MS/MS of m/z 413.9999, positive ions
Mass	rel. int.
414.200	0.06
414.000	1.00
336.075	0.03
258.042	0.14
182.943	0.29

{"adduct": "[M+H]+", "formula": "C19H13BrClN3O", "smiles": "Cc1c(C#N)c(N)c(C(=O)c2ccc(Br)cc2)n1-c1ccc(Cl)cc1", "name": "4-amino-5-(4-bromobenzoyl)-1-(4-chlorophenyl)-2-methyl-1H-pyrrole-3-carbonitrile", "instrument": "Orbitrap ID-X", "collision_energy": "20% (normalized)"}
